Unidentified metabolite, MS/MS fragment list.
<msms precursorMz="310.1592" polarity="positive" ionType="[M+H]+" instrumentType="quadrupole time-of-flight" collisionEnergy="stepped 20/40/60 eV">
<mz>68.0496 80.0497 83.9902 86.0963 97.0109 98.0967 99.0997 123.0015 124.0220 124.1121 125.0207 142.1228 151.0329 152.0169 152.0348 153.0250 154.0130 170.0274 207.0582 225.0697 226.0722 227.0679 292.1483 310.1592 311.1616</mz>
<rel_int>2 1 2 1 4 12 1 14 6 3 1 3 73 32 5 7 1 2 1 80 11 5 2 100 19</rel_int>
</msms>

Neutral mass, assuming [M+H]+: 310.1592 - 1.0073 = 309.1519 Da.
Neutral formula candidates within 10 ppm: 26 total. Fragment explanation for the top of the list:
C15H23N3O2S +2.7 ppm, 84%
C14H25ClFNO3 +4.0 ppm, 65%
C10H24ClN7S +5.4 ppm, 50%
m/z 152.0169 is explained by C15H23N3O2S as C7H6NOS+; no subformula of C14H25ClFNO3 matches it.
Note: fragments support C15H23N3O2S best. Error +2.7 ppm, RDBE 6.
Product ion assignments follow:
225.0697 C10H13N2O2S+, loss of piperidine (C5H11N)
153.0250 C7H7NOS+, loss of C8H17N2O
152.0169 C7H6NOS+, loss of C8H18N2O
151.0329 C7H7N2S+, loss of C8H17NO2
124.0220 C6H6NS+, loss of C9H18N2O2
123.0015 C5H3N2S+, loss of C10H21NO2
98.0967 C6H12N+, loss of C9H12N2O2S
In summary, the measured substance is O=C(NC(CO)CN1CCCCC1)c1csc(C2CC2)n1, of composition C15H23N3O2S.
